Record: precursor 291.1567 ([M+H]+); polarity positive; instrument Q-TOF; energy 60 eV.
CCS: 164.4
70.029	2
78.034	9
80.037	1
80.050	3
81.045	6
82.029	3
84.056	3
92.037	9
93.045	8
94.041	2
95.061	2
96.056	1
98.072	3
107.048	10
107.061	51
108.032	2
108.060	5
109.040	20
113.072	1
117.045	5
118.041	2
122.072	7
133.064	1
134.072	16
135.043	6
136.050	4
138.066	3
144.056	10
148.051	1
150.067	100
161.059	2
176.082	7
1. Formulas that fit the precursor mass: C13H18N6O2 (+1.0 ppm), C8H21F3N6S (-2.2 ppm), C12H23ClN4O2 (-5.3 ppm), C8H18F4N6O (+5.5 ppm), C17H22O4 (-8.2 ppm); 22 CHNOPSFCl formulas within 10 ppm
2. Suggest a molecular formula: C13H18N6O2
3. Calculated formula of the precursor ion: C13H19N6O2+
4. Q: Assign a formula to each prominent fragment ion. 150.067 C7H8N3O+; 144.056 C8H6N3+; 134.072 C7H8N3+; 109.040 C5H5N2O+; 107.061 C6H7N2+; 93.045 C5H5N2+; 92.037 C5H4N2+; 78.034 C5H4N+
5. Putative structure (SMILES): C1C(OC)CN(c2nccc(OC)n2)C1c1nc(C)n[nH]1
